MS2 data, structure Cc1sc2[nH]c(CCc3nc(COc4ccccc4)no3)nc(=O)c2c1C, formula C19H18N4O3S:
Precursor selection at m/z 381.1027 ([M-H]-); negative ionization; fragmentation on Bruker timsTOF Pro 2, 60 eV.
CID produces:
STRONG (> 30 %) at m/z 93.034 [C6H5O-], 151.009, 205.044 [C10H9N2OS-].
MEDIUM (5–30 %) at m/z 150.001 [C7H4NOS-], 150.026 [C7H6N2S-], 178.021 [C8H6N2OS-], 193.044 [C9H9N2OS-], 203.028, 204.036, 218.039, 232.055.
WEAK (≤ 5 %) at m/z 149.020 [C7H5N2S-], 192.036 [C9H8N2OS-], 217.043, 233.039.
CCS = 193.4
